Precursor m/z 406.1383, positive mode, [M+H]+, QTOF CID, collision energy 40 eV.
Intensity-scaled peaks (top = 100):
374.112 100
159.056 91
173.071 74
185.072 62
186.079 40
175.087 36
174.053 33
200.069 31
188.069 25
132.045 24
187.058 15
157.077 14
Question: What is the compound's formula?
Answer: C20H18F3N3O3
Question: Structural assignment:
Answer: COCc1nc2cc(NC3CCN(c4ccc(C(F)(F)F)cc4)C3=O)ccc2o1
Question: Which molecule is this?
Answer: 3-{[2-(methoxymethyl)-1,3-benzoxazol-5-yl]amino}-1-[4-(trifluoromethyl)phenyl]pyrrolidin-2-one
